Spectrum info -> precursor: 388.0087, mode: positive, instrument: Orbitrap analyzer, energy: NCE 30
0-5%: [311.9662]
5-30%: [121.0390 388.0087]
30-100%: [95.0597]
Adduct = [M+H]+
Neutral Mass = 387.0019
Formula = C17H11BrFN3O2
Fragments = 121.0390 C6H5N2O+, 95.0597 C5H7N2+
Smiles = O=C(Nc1cccnc1)c1cc(C(=O)c2c(F)cccc2Br)c[nH]1
Name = ERK5-IN-2
